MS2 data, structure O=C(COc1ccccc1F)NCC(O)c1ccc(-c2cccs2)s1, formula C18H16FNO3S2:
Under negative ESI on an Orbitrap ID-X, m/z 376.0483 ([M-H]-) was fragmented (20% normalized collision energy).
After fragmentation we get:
ProductMz: 190.0500; 75.0081; 164.9829; 111.0245; 162.0551; 206.9933; 178.9987; 148.0395; 298.0347; 234.9880; 252.9987; 108.0448; 168.0457; 110.0405; 222.9888; 210.0560
rel. int.: 1000; 413; 211; 201; 142; 81; 74; 63; 60; 55; 50; 43; 39; 30; 27; 26
label: -; -; -; -; -; -; C9H7S2-; -; -; -; -; -; -; -; -; -
